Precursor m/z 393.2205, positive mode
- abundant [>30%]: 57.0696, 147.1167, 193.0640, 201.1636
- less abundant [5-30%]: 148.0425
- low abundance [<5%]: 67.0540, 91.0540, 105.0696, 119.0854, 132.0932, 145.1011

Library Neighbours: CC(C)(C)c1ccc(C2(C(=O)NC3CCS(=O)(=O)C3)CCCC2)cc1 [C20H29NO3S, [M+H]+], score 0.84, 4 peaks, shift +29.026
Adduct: [M+H]+
Formula: C21H32N2O3S
Fragments: 201.1636 C15H21+, 147.1167 C11H15+, 57.0696 C4H9+
Diagnostic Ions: 57.0696 = butyl cation
Rdbe: 7
Smiles: CC(C)(C)c1ccc(C2(NC(=O)CN3CCS(=O)(=O)CC3)CCCC2)cc1
Name: N-[1-(4-tert-butylphenyl)cyclopentyl]-2-(1,1-dioxo-1lambda6-thiomorpholin-4-yl)acetamide
Instrument: Orbitrap ID-X
Collision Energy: merged NCE 15/20/60
